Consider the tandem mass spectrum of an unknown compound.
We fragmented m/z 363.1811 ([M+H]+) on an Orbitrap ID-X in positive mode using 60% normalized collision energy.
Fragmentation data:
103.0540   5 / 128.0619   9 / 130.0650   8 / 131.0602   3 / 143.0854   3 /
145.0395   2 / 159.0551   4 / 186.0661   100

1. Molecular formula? C21H22N4O2
2. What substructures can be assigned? amide, alcohol, benzene ring, pyridine, pyrazole
3. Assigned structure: Cn1cc(C(=O)NCC2(C(O)c3ccccc3)CC2)c(-c2cccnc2)n1
